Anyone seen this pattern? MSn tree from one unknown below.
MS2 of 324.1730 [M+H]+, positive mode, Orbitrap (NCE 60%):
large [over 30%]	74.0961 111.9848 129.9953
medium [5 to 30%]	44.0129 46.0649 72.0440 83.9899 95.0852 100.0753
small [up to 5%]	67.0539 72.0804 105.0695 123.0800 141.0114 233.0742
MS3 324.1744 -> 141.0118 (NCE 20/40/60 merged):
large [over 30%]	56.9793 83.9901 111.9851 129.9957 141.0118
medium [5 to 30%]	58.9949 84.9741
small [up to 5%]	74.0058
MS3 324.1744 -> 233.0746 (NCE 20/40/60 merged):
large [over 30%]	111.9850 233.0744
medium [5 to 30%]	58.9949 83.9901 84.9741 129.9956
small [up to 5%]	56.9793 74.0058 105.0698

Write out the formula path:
C16H26N3O2S+ -(C11H21NO)-> C5H5N2OS+
C16H26N3O2S+ -(C4H13NO)-> C12H13N2OS+
{"formula": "C16H25N3O2S", "smiles": "CCN(CC)C(=O)CCC1CCN(C(=O)c2ccsn2)CC1"}
